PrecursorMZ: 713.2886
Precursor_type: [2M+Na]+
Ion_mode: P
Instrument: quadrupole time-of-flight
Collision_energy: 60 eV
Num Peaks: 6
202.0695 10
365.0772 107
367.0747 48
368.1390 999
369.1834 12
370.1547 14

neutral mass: 345.1489
formula: C18H20FN3O3
